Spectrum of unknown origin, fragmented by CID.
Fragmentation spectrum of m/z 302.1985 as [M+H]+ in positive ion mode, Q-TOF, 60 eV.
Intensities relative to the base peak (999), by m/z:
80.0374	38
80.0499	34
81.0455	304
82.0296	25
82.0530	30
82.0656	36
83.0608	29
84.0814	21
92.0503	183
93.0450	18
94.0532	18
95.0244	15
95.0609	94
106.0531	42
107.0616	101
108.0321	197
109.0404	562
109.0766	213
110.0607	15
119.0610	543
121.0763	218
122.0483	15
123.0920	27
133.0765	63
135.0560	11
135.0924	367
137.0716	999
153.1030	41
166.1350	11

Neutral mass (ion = [M+H]+): 302.1985 - 1.0073 = 301.1912 Da.
Considering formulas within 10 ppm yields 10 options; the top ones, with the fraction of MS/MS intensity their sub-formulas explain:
C13H24FN5O2 -0.6 ppm, 86%
C14H28N3O2P -2.3 ppm, 86%
C16H23N5O +3.2 ppm, 100%
Formula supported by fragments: C16H23N5O, +3.2 ppm, RDBE 8.
Annotated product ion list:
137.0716 C7H9N2O+, loss of C9H15N3
135.0924 C8H11N2+, loss of C8H13N3O
121.0763 C7H9N2+, loss of C9H15N3O
119.0610 C7H7N2+, loss of C9H17N3O
109.0766 C6H9N2+, loss of C10H15N3O
109.0404 C5H5N2O+, loss of C11H19N3
81.0455 C4H5N2+, loss of C12H19N3O
Substructures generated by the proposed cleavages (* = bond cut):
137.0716 *C(=O)c1cn[nH]c1CCC
135.0924 *CC1CCc2nccn2C1
121.0763 *C1CCc2nccn2C1
119.0610 *C1CCc2nccn2C1
The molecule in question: N-({5H,6H,7H,8H-imidazo[1,2-a]pyridin-6-yl}methyl)-N-methyl-5-propyl-1H-pyrazole-4-carboxamide (C16H23N5O), SMILES CCCc1[nH]ncc1C(=O)N(C)CC1CCc2nccn2C1.
